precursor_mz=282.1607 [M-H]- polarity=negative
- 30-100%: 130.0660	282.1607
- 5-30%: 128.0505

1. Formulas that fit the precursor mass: C17H21N3O (-1.7 ppm), C12H21F4N3 (+2.9 ppm), C10H18FN9 (+3.7 ppm); 6 CHNOPSFCl formulas within 5 ppm
2. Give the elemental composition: C17H21N3O
3. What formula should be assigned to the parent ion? C17H20N3O-
4. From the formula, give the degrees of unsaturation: 9
5. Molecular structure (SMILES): O=C(Cc1c[nH]c2ccccc12)NC1CN2CCC1CC2
6. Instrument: Orbitrap ID-X
7. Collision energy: merged NCE 20/45/60
